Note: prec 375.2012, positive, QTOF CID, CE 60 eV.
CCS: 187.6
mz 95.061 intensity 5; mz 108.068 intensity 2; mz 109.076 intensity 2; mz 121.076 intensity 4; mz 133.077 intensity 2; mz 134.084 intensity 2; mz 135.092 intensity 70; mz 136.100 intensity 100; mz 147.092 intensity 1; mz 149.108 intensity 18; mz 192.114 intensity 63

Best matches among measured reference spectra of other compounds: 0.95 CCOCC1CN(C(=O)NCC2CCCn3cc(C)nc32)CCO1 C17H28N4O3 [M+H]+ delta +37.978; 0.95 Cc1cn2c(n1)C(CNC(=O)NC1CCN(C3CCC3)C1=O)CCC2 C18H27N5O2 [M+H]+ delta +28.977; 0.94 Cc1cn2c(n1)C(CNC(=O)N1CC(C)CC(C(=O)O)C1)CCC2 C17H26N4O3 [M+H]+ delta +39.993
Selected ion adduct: [M+H]+
Proposed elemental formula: C17H25F3N4O2
Write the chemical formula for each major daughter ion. 192.114 C10H14N3O+; 149.108 C9H13N2+; 136.100 C8H12N2+; 135.092 C8H11N2+; 121.076 C7H9N2+; 95.061 C5H7N2+
Q: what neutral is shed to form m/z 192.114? C7H12F3NO
Proposed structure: COC1(C(F)(F)F)CCN(C(=O)NCC2CCCn3cc(C)nc32)CC1
